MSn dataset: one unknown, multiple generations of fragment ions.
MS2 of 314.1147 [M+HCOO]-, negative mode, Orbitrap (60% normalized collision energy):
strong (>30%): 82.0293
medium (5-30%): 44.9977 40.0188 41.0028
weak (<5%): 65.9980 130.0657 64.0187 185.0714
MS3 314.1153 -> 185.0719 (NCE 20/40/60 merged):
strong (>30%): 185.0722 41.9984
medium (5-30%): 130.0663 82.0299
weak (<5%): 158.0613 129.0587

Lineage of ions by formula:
C16H16N3O4- -(C5H7NO3)-> C11H9N2O-
State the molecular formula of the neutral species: C15H15N3O2
Any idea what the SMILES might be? Cc1ccc2[nH]c(C(=O)NCc3cc(C)on3)cc2c1
